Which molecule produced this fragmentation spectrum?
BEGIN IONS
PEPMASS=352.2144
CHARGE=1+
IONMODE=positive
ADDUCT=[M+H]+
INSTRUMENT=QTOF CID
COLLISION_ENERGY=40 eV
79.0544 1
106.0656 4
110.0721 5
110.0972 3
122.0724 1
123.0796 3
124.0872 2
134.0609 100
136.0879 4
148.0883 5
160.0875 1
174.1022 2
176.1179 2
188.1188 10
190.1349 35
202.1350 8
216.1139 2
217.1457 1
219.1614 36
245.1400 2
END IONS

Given [M+H]+, one obtains M = 352.2144 - 1.0073 = 351.2071 Da.
Accurate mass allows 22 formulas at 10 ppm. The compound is C20H25N5O (+3.5 ppm, 11 rings plus double bonds).
Interpreting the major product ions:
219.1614 C12H19N4+, loss of C8H7NO
202.1350 C12H16N3+, loss of C8H10N2O
190.1349 C11H16N3+, loss of C9H10N2O
188.1188 C11H14N3+, loss of C9H12N2O
148.0883 C8H10N3+, loss of C12H16N2O
134.0609 C8H8NO+, loss of C12H18N4
110.0721 C5H8N3+, loss of C15H18N2O
Matched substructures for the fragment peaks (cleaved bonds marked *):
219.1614 *N1CC(c2nc(C3CC3)n[nH]2)C(C2CC2)C1
202.1350 *CC(c1nc(C2CC2)n[nH]1)C(C*)C1CC1
134.0609 *C(=O)Cc1ccncc1C
110.0721 *c1nc(C2CC2)n[nH]1
Verdict: Cc1cnccc1CC(=O)N1CC(c2nc(C3CC3)n[nH]2)C(C2CC2)C1 (formula C20H25N5O).
